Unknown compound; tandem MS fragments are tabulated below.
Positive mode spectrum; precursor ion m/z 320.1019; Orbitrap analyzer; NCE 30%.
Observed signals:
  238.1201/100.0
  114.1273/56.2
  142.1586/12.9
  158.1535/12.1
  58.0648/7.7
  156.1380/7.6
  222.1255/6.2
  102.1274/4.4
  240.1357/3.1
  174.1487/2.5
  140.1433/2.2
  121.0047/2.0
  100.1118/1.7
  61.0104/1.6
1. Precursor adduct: [M+H]+
2. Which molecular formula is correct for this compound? C9H23NO7P2
3. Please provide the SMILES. CCCCCN(C)CCC(O)(P(=O)(O)O)P(=O)(O)O
4. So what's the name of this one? Ibandronic Acid
